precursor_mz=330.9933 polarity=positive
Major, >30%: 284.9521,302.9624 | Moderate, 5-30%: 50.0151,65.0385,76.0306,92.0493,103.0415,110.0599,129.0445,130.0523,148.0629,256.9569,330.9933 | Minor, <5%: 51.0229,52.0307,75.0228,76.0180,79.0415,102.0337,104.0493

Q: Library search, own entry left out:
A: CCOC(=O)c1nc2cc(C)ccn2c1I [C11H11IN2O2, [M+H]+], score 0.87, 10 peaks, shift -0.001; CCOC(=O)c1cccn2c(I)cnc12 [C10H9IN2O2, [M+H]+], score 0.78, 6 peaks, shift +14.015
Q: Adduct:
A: [M+H]+
Q: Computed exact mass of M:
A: 329.9865
Q: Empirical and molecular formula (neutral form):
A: C11H11IN2O2
Q: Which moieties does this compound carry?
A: ester; pyridine; imidazole
Q: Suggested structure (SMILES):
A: CCOC(=O)c1nc2ccc(C)cn2c1I
Q: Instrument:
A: Orbitrap ID-X, MSn scans merged into one pseudo-MS2
Q: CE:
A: stepped or merged NCE 20/30/40/60
